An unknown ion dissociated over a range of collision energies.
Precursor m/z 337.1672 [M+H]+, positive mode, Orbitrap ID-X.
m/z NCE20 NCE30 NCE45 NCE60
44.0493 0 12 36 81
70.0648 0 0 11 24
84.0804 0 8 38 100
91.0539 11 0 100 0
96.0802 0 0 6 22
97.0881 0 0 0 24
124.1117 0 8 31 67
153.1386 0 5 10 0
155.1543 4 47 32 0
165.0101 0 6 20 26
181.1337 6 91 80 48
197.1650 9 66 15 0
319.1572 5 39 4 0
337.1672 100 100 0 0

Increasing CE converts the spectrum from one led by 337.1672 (C18H26ClN2O2+) to one led by 84.0804 (C5H10N+).
Fragments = 319.1572 C18H24ClN2O+; 197.1650 C11H21N2O+; 181.1337 C10H17N2O+; 165.0101 C9H6ClO+; 155.1543 C9H19N2+; 153.1386 C9H17N2+; 124.1117 C8H14N+; 97.0881 C6H11N+
Formula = C18H25ClN2O2
Smiles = C(=O)(CC(O)c1ccc(Cl)cc1)N1CCCC1C1CCCN1C
